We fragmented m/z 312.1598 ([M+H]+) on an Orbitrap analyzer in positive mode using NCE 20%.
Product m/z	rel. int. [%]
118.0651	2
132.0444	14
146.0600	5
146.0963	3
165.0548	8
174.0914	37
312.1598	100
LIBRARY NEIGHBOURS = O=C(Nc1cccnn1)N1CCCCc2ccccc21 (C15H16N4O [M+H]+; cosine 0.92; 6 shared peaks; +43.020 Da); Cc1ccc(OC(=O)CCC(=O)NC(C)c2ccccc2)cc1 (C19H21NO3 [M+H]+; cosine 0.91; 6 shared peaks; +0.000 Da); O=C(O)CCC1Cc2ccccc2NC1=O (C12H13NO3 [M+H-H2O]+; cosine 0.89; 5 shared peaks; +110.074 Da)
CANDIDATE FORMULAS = C19H21NO3 (+1.2 ppm), C17H23F2NS (+1.9 ppm), C9H19F2N7O3 (+2.5 ppm), C14H22ClN5O (+4.0 ppm), C13H22N5O2P (+4.5 ppm); 14 CHNOPSFCl formulas within 5 ppm
FORMULA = C19H21NO3
SMILES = COc1ccc(C(=O)N2CCCCc3ccccc32)cc1OC
